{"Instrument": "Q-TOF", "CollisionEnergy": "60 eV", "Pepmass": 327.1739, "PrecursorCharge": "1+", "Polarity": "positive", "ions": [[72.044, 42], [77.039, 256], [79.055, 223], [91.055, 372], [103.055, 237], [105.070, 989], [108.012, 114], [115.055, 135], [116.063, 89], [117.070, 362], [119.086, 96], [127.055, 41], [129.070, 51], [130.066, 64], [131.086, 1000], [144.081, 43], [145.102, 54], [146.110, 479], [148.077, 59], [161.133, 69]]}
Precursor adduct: [M+H]+. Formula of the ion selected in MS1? C16H27N2O3S+. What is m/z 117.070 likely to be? C9H9+. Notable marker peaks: 91.055 = benzyl/tropylium; 77.039 = phenyl. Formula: C16H26N2O3S. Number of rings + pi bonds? 5. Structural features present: amide, sulfonamide, benzene ring. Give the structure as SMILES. CN(C)S(=O)(=O)CC(=O)NCCc1ccc(C(C)(C)C)cc1.
